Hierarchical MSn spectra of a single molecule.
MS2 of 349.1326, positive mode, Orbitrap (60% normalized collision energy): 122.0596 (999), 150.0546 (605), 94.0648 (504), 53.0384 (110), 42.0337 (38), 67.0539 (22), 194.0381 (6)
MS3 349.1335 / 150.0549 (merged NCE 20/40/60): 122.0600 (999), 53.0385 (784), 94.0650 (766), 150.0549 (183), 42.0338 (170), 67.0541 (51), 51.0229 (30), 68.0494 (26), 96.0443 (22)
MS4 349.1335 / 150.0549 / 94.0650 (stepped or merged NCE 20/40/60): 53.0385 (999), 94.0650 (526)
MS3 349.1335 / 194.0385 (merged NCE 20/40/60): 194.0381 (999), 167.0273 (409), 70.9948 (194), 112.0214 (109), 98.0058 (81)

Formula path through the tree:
C16H21N4O3S+, minus C8H13N3OS gives C8H8NO2+, minus C2O2 gives C6H8N+
C16H21N4O3S+, minus C8H13NO2 gives C8H8N3OS+
ADDUCT: [M+H]+
FORMULA: C16H20N4O3S
SMILES: o1c(C2CC2)nc(C)c1C(=O)Nc1nc(CN2CCOCC2)cs1
